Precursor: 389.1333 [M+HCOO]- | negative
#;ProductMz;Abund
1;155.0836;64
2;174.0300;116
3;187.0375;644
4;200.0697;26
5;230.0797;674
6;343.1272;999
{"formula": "C16H19F3N2O3", "fragments": "343.1272 C16H18F3N2O3-, 230.0797 C11H11F3NO-, 187.0375 C9H6F3O-, 174.0300 C8H5F3O-", "neutral_losses": "CH2O2 (formic acid from the adduct) to 343.1272", "smiles": "O=C(NC1CCOC1)N1CCOC(c2ccc(C(F)(F)F)cc2)C1", "instrument": "Bruker timsTOF Pro 2", "collision_energy": "20 eV", "ccs": "188.7"}
